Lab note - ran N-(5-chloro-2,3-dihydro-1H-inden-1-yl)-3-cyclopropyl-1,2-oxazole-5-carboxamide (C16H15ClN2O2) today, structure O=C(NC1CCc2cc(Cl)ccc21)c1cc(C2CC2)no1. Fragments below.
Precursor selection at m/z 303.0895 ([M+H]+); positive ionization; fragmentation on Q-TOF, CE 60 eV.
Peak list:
Masse 68.0508 Int. 112 C4H6N+, Masse 115.0554 Int. 777 C9H7+, Masse 116.0630 Int. 999 C9H8+, Masse 131.0745 Int. 29 C9H9N+, Masse 149.0162 Int. 135 C9H6Cl+, Masse 151.0311 Int. 235 C9H8Cl+
CCS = 181.0
